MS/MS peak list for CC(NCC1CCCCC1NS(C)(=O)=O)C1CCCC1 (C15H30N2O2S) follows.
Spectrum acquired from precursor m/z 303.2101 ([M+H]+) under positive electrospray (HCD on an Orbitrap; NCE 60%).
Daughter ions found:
s 30-100% | 55.0540 [C4H7+] / 95.0852 [C7H11+]
m 5-30% | 67.0539 [C5H7+] / 69.0695 [C5H9+] / 97.1008 [C7H13+] / 112.1117 [C7H14N+]
w 0-5% | 44.0493 [C2H6N+] / 93.0695 [C7H9+] / 108.0110 [C2H6NO2S+]
